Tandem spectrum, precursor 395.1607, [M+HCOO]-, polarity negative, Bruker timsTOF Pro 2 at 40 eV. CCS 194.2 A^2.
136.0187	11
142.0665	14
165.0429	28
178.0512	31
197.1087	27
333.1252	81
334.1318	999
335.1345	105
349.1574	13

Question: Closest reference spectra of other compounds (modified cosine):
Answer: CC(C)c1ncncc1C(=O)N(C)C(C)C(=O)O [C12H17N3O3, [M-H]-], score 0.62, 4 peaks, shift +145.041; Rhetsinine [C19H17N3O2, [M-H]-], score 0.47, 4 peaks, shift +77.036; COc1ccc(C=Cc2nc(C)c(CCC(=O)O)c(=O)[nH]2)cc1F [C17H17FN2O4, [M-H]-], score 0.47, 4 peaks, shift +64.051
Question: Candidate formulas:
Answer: C18H26ClF3O (+0.2 ppm), C19H24F2N2S (-0.9 ppm), C21H22N2O3 (-1.6 ppm), C9H25F2N6O4P (-5.1 ppm), C13H27ClN6OS (-8.7 ppm); 55 CHNOPSFCl formulas within 10 ppm
Question: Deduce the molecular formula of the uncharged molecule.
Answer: C21H22N2O3
Question: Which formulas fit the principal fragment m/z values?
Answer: 334.1318 C20H18N2O3-; 333.1252 C20H17N2O3-; 178.0512 C9H8NO3-
Question: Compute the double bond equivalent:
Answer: 12
Question: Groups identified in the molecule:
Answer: amide; phenol; methoxy; benzene ring; indole; piperidine
Question: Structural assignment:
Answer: O=C(c1cc(O)ccc1OC)N1CCC(c2c[nH]c3ccccc23)CC1
